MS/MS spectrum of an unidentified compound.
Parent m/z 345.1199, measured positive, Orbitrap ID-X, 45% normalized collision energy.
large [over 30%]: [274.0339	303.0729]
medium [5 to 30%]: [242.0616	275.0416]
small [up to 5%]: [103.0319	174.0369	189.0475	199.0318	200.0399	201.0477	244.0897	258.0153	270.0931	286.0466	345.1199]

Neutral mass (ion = [M+H]+): 345.1199 - 1.0073 = 344.1126 Da.
37 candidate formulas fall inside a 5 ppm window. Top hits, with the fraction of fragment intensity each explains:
C16H22ClFN2OS +0.2 ppm, 97%
C15H22FN2O2PS +0.8 ppm, 95%
C17H20N4S2 -0.9 ppm, 100%
Selected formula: C17H20N4S2 (error -0.9 ppm, RDBE 10).
Here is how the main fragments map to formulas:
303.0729 C14H15N4S2+, loss of propene (C3H6)
275.0416 C12H11N4S2+, loss of C5H10
274.0339 C12H10N4S2+, loss of C5H11
242.0616 C12H10N4S+, loss of C5H11S
Structure: n1nc(-c2cc(-c3ccccc3)sc2N)n(CC)c1SC(C)C (C17H20N4S2).
